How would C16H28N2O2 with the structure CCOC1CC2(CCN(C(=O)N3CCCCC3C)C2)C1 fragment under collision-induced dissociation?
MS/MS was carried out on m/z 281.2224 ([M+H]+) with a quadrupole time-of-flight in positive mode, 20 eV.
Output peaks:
# Big peaks
136.0762 [C8H10NO+]; 281.2229 [C16H29N2O2+]; 126.0918 [C7H12NO+]; 182.1180 [C10H16NO2+]
# Mid-size peaks
93.0701 [C7H9+]; 154.0869 [C8H12NO2+]; 107.0493 [C7H7O+]; 108.0814 [C7H10N+]
# Small peaks
138.0905 [C8H12NO+]; 98.0970 [C6H12N+]; 235.1798 [C14H23N2O+]; 91.0544 [C7H7+]; 95.0857 [C7H11+]
